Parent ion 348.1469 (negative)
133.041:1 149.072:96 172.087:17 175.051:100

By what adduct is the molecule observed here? [M-H]-
Which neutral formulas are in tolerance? C19H19N5O2 (+0.9 ppm), C12H24N5O5P (+7.6 ppm), C8H25Cl2N9O2 (+9.6 ppm); 54 CHNOPSFCl formulas within 10 ppm
Proposed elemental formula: C19H19N5O2
Assign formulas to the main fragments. 175.051 C9H7N2O2-, 172.087 C10H10N3-, 149.072 C8H9N2O-
Enter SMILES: CC(=O)Nc1ccc(NC(=O)Nc2nn(-c3ccccc3)cc2C)cc1
Compound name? N-(4-{[(4-methyl-1-phenyl-1H-pyrazol-3-yl)carbamoyl]amino}phenyl)acetamide
Instrument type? Bruker timsTOF Pro 2
Which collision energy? 20 eV
CCS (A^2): 196.2
